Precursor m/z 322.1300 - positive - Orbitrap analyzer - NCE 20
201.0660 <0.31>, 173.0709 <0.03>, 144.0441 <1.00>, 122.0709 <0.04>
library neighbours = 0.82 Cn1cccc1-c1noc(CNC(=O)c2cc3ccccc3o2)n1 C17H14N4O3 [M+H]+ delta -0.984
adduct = [M+H]+
neutral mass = 321.1226
candidate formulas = C17H15N5O2 (+0.5 ppm), C9H16F5N5O2 (+1.0 ppm), C11H21Cl2N7 (-2.6 ppm); 22 CHNOPSFCl formulas within 5 ppm
formula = C17H15N5O2
fragments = 173.0709 C10H9N2O+, 144.0441 C9H6NO+, 122.0709 C6H8N3+
smiles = Cn1cccc1-c1noc(CNC(=O)c2ccc3[nH]ccc3c2)n1
